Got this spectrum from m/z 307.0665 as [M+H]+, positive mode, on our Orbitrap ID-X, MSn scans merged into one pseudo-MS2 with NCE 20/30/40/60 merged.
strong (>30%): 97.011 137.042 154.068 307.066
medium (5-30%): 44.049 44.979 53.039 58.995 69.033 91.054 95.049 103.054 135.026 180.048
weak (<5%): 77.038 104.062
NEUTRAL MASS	306.0594
PRECURSOR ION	C15H16ClN2OS+
FRAGMENTS	154.068 C8H12NS+, 137.042 C8H9S+, 97.011 C5H5S+
DIAGNOSTIC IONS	77.038 = phenyl
FORMULA	C15H15ClN2OS
RDBE	9
GROUPS	urea, benzene ring, pyrrolidine, thiophene, aryl chloride
SMILES	O=C(Nc1cccc(Cl)c1)N1CCC(c2ccsc2)C1
